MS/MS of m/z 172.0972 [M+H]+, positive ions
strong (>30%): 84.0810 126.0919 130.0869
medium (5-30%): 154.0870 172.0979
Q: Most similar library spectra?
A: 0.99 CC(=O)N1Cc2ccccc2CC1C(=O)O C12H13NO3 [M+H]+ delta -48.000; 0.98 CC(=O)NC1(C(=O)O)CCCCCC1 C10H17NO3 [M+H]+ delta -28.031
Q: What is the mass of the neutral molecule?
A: 171.0895
Q: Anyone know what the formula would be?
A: C8H13NO3
Q: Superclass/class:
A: Organic acids and derivatives / Carboxylic acids and derivatives
Q: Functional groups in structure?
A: carboxylic acid, amide, piperidine
Q: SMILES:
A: CC(=O)N1CCCCC1C(=O)O
Q: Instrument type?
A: Orbitrap ID-X
Q: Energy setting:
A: 15% (normalized)
